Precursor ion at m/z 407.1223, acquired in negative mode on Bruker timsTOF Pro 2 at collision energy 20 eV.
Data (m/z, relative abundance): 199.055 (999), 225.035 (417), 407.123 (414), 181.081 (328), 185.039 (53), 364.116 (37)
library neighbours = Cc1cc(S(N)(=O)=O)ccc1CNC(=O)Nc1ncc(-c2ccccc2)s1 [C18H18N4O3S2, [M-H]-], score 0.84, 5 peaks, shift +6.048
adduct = [M-H]-
neutral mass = 408.1290
candidate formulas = C15H25FN4O4S2 (-1.3 ppm), C18H24N4O3S2 (+1.5 ppm), C15H30Cl2O8 (-5.4 ppm); 192 CHNOPSFCl formulas within 10 ppm
formula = C18H24N4O3S2
precursor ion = C18H23N4O3S2-
fragments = 364.116 C17H22N3O2S2-, 199.055 C8H11N2O2S-, 185.039 C7H9N2O2S-, 181.081 C9H13N2S-
smiles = CCC1CCc2nc(NC(=O)NCc3ccc(S(N)(=O)=O)cc3C)sc2C1
